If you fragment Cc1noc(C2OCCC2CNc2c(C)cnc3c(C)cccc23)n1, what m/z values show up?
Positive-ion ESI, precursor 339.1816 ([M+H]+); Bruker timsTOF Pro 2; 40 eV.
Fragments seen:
mz,intensity
69.0449,2
83.0243,3
83.0493,5
167.0817,3
170.0843,35
172.0993,4
173.1077,17
174.0922,4
184.1001,3
185.1079,100
339.1817,4
Collision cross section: 181.1
